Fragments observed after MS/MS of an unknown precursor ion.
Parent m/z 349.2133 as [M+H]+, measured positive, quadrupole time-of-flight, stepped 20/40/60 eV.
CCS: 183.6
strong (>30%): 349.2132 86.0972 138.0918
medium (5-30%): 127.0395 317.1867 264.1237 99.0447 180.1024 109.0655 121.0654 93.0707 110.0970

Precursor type [M+H]+; M(neutral) = 349.2133 - 1.0073 = 348.2060 Da.
30 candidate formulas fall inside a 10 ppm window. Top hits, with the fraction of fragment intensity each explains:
C12H28N8O2S +1.2 ppm, 89%
C19H28N2O4 +3.2 ppm, 100%
C17H30F2N2OS +3.8 ppm, 92%
C13H29N6O3P +6.2 ppm, 100%
C12H25FN8O3 +7.6 ppm, 100%
Result: C19H28N2O4 (+3.2 ppm, RDBE 7). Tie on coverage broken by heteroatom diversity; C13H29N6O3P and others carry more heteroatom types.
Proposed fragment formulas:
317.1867 C18H25N2O3+, loss of methanol (CH4O)
264.1237 C14H18NO4+, loss of piperidine (C5H11N)
180.1024 C10H14NO2+, loss of C9H15NO2
138.0918 C8H12NO+, loss of C11H17NO3
127.0395 C6H7O3+, loss of C13H22N2O
121.0654 C8H9O+, loss of C11H20N2O3
109.0655 C7H9O+, loss of C12H20N2O3
99.0447 C5H7O2+, loss of C14H22N2O2
86.0972 C5H12N+, loss of C14H17NO4
Which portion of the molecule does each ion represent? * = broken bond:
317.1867 *C(=O)C1CC1C(=O)N1CCC2(CC1)CC2C(=O)N1CCCCC1
264.1237 *C(=O)C1CC12CCN(C(=O)C1CC1C(=O)OC)CC2
127.0395 *C(=O)C1CC1C(=O)OC
99.0447 *C1CC1C(=O)OC
Hit: methyl 2-[1-(piperidine-1-carbonyl)-6-azaspiro[2.5]octane-6-carbonyl]cyclopropane-1-carboxylate, C19H28N2O4, COC(=O)C1CC1C(=O)N1CCC2(CC1)CC2C(=O)N1CCCCC1
